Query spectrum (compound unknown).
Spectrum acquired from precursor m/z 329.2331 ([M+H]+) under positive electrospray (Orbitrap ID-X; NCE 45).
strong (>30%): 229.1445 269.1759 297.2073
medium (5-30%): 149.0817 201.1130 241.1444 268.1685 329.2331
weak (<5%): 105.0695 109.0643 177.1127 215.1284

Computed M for [M+H]+: 329.2331 - 1.0073 = 328.2258
With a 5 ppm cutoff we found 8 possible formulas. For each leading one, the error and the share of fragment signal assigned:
C9H26F2N10O -0.3 ppm, 76%
C19H28N4O -1.5 ppm, 100%
C14H28F4N4 +2.5 ppm, 38%
C12H25FN10 +3.2 ppm, 72%
C16H29FN4O2 -5.0 ppm, 57%
Fragments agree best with C19H28N4O, which has 8 rings plus double bonds and a -1.5 ppm error.
Fragment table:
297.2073 C18H25N4+, loss of methanol (CH4O)
269.1759 C16H21N4+, loss of C3H8O
241.1444 C14H17N4+, loss of C5H12O
229.1445 C13H17N4+, loss of C6H12O
215.1284 C12H15N4+, loss of C7H14O
201.1130 C11H13N4+, loss of C8H16O
149.0817 C7H9N4+, loss of C12H20O
For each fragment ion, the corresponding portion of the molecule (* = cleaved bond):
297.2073 *C1(C)CCCN(c2nnc(Cc3ccccc3C)n2CC)C1
215.1284 *N(*)c1nnc(Cc2ccccc2C)n1CC
Formula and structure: C19H28N4O; C1(C)(OC)CCCN(c2nnc(Cc3ccccc3C)n2CC)C1
